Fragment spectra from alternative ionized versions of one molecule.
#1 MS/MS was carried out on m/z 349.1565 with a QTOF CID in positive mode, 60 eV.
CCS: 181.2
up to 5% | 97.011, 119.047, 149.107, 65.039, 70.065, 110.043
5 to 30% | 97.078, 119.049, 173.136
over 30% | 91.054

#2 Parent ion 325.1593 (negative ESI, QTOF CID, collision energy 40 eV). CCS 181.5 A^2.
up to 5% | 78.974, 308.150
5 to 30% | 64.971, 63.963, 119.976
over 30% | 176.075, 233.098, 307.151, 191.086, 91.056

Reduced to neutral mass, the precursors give 326.1673 from 349.1565 as [M+Na]+; 326.1666 from 325.1593 as [M-H]-.
Top-ranked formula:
C16H26N2O3S
Give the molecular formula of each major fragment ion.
from the [M-H]- precursor, 307.151 C16H23N2O2S-, 233.098 C9H17N2O3S-, 191.086 C7H15N2O2S-, 176.075 C7H14NO2S-, 91.056 C7H7-
Compound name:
1-{[(3,5-dimethylpiperidin-1-yl)sulfonyl]amino}-3-phenylpropan-2-ol
Can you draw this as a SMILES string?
CC1CC(C)CN(S(=O)(=O)NCC(O)Cc2ccccc2)C1
